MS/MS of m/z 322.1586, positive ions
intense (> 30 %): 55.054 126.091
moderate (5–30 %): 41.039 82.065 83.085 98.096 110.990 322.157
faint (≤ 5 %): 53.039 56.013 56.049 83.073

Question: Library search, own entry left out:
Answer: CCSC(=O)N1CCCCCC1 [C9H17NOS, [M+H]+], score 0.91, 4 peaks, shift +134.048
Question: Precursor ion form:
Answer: [M+H]+
Question: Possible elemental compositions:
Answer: C10H22F3N3O5 (+0.5 ppm), C16H23N3O2S (+0.7 ppm), C11H24ClN7S (+3.4 ppm); 17 CHNOPSFCl formulas within 5 ppm
Question: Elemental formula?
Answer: C16H23N3O2S
Question: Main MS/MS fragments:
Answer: 126.091 C7H12NO+; 83.085 C6H11+; 55.054 C4H7+
Question: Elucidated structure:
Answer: C1CCCN(C(=O)N2CCN(C(=O)c3cccs3)CC2)CC1
Question: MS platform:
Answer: Orbitrap ID-X, MSn scans merged into one pseudo-MS2
Question: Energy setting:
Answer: merged NCE 20/30/40/60
